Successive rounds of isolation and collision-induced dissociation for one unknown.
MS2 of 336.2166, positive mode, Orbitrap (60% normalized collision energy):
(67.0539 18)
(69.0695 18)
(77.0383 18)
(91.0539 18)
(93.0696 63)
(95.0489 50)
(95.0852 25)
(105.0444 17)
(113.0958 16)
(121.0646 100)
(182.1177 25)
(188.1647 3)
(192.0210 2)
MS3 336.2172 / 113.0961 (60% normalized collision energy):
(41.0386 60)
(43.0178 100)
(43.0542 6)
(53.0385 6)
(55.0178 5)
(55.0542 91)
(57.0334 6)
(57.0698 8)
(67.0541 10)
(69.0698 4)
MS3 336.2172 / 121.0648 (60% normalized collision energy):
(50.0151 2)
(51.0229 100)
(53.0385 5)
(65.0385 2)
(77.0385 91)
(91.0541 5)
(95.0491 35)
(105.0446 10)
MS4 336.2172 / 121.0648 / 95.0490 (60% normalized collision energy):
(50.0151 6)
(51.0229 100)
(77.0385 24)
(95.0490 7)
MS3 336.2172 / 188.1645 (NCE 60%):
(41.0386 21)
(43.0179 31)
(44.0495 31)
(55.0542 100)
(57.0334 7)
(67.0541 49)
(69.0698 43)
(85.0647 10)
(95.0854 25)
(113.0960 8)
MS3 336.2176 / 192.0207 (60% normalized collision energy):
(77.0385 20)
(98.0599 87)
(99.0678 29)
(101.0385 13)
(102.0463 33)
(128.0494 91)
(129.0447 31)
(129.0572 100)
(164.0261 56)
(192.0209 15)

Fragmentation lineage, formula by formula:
C19H30NO4+, minus C12H17NO3 gives C7H13O+
C19H30NO4+, minus C11H21NO3 gives C8H9O+, minus C2H2 gives C6H7O+
C19H30NO4+, minus C9H8O2 gives C10H22NO2+
Note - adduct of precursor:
[M+H]+
Elemental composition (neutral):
C19H29NO4
Structure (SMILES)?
COCCN(CC1(C)CCOCC1)C(=O)C(C)Oc1ccccc1
